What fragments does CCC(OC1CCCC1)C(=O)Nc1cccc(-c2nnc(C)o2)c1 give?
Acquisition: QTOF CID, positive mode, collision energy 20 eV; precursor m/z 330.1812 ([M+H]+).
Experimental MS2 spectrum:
Dominant (30-100%): 262.119 | Intermediate (5-30%): 176.083 202.062 244.109 | Minor (0-5%): 330.182
